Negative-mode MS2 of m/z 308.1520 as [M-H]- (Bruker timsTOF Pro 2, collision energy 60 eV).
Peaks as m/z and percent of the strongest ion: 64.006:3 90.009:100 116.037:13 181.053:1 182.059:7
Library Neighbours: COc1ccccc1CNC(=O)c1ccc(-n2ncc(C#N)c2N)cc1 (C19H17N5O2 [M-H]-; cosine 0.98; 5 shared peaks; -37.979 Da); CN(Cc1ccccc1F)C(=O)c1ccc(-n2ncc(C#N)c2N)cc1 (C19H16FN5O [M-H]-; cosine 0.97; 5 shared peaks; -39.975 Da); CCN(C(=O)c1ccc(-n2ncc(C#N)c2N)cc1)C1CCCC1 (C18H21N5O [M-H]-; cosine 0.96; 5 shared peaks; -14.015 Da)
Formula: C17H19N5O
Fragments: 90.009 C4N3-
Smiles: C=C(C)CN(CC)C(=O)c1ccc(-n2ncc(C#N)c2N)cc1
